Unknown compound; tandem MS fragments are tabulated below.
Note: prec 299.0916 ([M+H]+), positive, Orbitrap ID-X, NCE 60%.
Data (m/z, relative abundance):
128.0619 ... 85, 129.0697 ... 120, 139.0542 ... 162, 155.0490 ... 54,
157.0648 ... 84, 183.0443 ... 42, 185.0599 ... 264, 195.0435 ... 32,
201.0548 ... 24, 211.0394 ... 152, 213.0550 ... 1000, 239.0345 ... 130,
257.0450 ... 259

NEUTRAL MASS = 298.0841
FRAGMENTS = 257.0450 C14H9O5+; 239.0345 C14H7O4+; 213.0550 C13H9O3+; 211.0394 C13H7O3+; 195.0435 C13H7O2+; 185.0599 C12H9O2+; 183.0443 C12H7O2+
NEUTRAL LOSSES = C3H6 (propene) to 257.0450; C4H8O2 (C4H8O2) to 211.0394
FORMULA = C17H14O5
RDBE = 11
CLASS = Organoheterocyclic compounds > Benzopyrans > 1-benzopyrans
SMILES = CC(C)Oc1ccc2c(=O)c3cc(C(=O)O)ccc3oc2c1
